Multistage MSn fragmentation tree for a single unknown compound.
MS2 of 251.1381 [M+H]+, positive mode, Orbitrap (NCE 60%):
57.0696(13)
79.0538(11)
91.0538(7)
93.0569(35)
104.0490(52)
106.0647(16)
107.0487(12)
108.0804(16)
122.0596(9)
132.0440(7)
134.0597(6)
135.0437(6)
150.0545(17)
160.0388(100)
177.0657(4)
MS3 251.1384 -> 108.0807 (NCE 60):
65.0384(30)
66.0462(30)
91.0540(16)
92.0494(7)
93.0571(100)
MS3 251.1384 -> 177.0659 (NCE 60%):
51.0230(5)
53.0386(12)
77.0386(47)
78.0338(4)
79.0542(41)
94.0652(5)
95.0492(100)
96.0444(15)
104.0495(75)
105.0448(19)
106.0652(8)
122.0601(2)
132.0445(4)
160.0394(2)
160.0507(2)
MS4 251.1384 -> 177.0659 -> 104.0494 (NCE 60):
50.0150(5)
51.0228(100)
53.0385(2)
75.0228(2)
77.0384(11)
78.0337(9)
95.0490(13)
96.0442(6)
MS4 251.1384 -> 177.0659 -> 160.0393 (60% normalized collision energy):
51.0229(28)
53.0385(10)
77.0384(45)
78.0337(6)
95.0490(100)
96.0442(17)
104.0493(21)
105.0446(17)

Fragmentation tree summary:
C13H19N2O3+ -(C6H9NO3)-> C7H10N+
C13H19N2O3+ -(C4H10O)-> C9H9N2O2+ -(C2H3NO2)-> C7H6N+
C13H19N2O3+ -(C4H10O)-> C9H9N2O2+ -(H3N)-> C9H6NO2+
1. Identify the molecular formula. C13H18N2O3
2. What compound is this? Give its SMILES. Cc1ccc(C(=O)O)cc1NC(=O)NC(C)(C)C
3. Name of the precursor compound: 3-[(tert-butylcarbamoyl)amino]-4-methylbenzoic acid
